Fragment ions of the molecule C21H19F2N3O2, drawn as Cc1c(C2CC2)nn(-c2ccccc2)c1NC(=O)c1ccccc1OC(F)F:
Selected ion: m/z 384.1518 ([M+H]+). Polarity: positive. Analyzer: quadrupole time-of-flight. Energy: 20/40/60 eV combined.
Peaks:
Major (> 30 %): m/z 123.025 / 171.026 [C8H5F2O2+] / 384.153 [C21H20F2N3O2+]
Moderate (5–30 %): m/z 95.030 / 121.029 [C7H5O2+] / 244.125 / 316.145 [C20H18N3O+] / 364.145 [C21H19FN3O2+]
Minor (≤ 5 %): m/z 75.023 [C6H3+] / 94.066 / 130.066 / 197.108 / 215.119 / 224.119 / 249.102 / 274.101 / 275.108
Collision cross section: 188.4
